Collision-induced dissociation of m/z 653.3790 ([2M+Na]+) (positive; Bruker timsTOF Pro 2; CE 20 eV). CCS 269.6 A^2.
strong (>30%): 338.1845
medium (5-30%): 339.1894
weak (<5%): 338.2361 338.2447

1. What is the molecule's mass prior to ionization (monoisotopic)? 315.1947
2. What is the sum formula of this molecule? C18H25N3O2
